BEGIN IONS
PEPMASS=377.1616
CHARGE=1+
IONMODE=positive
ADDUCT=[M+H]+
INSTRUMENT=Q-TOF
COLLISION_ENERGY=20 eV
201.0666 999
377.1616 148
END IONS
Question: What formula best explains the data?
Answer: C21H20N4O3
Question: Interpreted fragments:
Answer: 201.0666 C11H9N2O2+
Question: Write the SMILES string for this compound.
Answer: N#CCCCOc1cccc(NC(=O)CCc2nc3ccccc3c(=O)[nH]2)c1
Question: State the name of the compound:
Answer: N-[3-(3-cyanopropoxy)phenyl]-3-(4-oxo-3,4-dihydroquinazolin-2-yl)propanamide
